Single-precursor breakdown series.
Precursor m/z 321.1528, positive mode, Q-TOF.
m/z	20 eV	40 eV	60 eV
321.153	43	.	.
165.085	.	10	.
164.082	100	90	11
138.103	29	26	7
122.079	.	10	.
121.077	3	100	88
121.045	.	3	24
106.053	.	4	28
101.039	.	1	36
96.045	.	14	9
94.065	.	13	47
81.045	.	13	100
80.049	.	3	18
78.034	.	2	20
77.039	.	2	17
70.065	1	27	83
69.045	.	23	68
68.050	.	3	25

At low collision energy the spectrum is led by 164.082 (C8H10N3O+); at high energy, 81.045 (C4H5N2+) takes over.
ADDUCT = [M+H]+
FRAGMENTS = 164.082 C8H10N3O+; 138.103 C7H12N3+; 121.045 C8H6F+; 106.053 C6H6N2+; 101.039 C8H5+; 96.045 C5H6NO+; 94.065 C6H8N+; 81.045 C4H5N2+
FORMULA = C16H18F2N4O
SMILES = O=C(NCCc1cc(F)ccc1F)N1CCC(n2cccn2)C1
